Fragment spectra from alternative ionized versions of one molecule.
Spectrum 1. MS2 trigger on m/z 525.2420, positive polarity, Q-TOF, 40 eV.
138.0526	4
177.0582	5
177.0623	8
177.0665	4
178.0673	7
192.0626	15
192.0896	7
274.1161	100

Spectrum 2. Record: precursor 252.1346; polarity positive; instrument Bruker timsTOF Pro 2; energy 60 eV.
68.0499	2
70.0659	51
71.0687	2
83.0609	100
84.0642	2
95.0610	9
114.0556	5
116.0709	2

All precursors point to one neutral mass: 251.1264 from 525.2420 as [2M+Na]+, 251.1273 from 252.1346 as [M+H]+.
What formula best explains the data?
C12H17N3O3
What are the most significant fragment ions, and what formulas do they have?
from the [M+H]+ precursor, 114.0556 C5H8NO2+, 95.0610 C5H7N2+, 83.0609 C4H7N2+, 70.0659 C4H8N+
In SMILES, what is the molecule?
Cc1cnn(CCC(=O)N2CCCC2C(=O)O)c1
